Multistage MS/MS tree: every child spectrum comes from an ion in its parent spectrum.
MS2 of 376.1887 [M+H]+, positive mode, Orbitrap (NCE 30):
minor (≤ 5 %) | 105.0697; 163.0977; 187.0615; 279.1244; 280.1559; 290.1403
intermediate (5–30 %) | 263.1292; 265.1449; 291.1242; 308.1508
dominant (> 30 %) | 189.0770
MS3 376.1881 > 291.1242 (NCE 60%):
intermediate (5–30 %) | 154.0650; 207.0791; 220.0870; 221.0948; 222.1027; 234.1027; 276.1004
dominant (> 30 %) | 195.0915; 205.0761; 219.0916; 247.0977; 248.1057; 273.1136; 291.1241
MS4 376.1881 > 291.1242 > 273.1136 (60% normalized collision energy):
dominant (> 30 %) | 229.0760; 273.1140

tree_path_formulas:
C20H22N7O+ -(C3H7N3)-> C17H15N4O+ -(H2O)-> C17H13N4+
formula: C20H21N7O
smiles: Cn1cc(-c2nn(C)cc2C(=O)NCc2cccc(Cn3cccn3)c2)cn1
